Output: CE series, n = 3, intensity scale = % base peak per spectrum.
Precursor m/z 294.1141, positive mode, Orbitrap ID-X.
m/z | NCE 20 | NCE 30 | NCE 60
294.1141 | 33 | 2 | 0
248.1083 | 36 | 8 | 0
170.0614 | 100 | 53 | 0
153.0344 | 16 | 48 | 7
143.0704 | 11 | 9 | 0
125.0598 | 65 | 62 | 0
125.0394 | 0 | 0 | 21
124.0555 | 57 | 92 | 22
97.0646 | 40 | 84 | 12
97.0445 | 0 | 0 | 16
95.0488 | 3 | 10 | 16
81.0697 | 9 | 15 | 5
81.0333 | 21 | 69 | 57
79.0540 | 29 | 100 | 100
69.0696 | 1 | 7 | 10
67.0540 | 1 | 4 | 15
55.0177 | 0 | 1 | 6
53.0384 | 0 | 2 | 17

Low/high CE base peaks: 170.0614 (C8H9FNO2+) / 79.0540 (C6H7+).
Q: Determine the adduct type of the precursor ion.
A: [M+H]+
Q: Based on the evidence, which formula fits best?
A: C15H16FNO4
Q: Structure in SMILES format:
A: C12CCC(O1)C(C(=O)NC(C(=O)O)c1ccccc1F)C2
